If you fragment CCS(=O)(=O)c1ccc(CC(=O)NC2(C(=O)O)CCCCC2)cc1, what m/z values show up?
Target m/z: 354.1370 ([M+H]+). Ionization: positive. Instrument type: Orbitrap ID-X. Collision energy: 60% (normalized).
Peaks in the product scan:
56.0492 5 C3H6N+
78.0335 4
81.0695 10 C6H9+
96.0440 3 C5H6NO+
98.0960 100 C6H12N+
106.0284 10
107.0488 22 C7H7O+
112.0389 2 C5H6NO2+
